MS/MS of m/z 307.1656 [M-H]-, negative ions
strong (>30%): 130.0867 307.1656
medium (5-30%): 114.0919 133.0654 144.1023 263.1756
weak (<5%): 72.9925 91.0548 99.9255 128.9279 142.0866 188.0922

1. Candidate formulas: C17H25FN2S (+2.0 ppm), C16H24N2O4 (-2.4 ppm), C16H30ClFS (-3.9 ppm), C15H27F2O2P (+3.9 ppm); 10 CHNOPSFCl formulas within 5 ppm
2. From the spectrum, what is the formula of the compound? C16H24N2O4
3. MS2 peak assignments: 144.1023 C7H14NO2-, 130.0867 C6H12NO2-, 114.0919 C6H12NO-
4. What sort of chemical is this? Organic acids and derivatives > Peptidomimetics > Hybrid peptides
5. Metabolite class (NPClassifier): Amino acids and Peptides > Small peptides > Dipeptides
6. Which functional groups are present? carboxylic acid, amide, alcohol, primary amine, benzene ring
7. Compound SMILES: CC(C)CC(NC(=O)C(O)C(N)Cc1ccccc1)C(=O)O
8. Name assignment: Bestatin
9. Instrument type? Orbitrap ID-X
10. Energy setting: stepped or merged NCE 20/30/60
